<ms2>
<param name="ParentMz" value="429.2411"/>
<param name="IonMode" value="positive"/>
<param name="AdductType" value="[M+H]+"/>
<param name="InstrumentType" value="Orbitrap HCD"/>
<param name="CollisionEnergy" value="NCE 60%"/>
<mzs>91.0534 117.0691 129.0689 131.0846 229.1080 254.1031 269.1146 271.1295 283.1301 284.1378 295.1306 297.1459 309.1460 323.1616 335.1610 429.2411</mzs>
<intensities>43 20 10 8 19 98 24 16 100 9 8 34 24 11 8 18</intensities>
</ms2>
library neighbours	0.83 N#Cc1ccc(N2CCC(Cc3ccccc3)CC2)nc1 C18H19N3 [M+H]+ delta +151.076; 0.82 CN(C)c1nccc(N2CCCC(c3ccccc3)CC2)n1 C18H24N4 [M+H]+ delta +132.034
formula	C25H28N6O
precursor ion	C25H29N6O+
fragments	323.1616 C17H19N6O+, 309.1460 C16H17N6O+, 297.1459 C15H17N6O+, 284.1378 C14H16N6O+, 283.1301 C14H15N6O+, 271.1295 C13H15N6O+, 269.1146 C13H13N6O+, 254.1031 C13H12N5O+
groups	methoxy; aniline nitrogen; benzene ring; piperidine; pyrazole; pyrimidine
smiles	COc1ccc(Nc2nc(N3CCC(Cc4ccccc4)CC3)nc3c2cnn3C)cc1
